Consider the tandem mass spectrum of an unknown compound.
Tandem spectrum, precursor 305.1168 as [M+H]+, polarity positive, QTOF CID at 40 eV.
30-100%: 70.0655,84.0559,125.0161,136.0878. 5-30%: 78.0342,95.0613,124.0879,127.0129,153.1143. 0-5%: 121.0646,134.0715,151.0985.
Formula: C15H17ClN4O
Rdbe: 9
Groups: amide, benzene ring, pyrrolidine, aryl chloride
Smiles: Cc1nc(C2CCCN2C(=O)Cc2ccc(Cl)cc2)n[nH]1
